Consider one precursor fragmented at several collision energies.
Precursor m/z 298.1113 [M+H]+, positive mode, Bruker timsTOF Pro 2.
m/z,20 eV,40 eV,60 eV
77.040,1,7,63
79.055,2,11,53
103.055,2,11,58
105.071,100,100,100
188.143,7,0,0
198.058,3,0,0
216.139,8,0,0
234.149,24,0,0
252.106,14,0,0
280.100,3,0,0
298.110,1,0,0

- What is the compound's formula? C14H19NO4S
- Name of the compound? 1-(2-phenylethanesulfonyl)piperidine-4-carboxylic acid
- Best-matching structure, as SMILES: O=C(O)C1CCN(S(=O)(=O)CCc2ccccc2)CC1
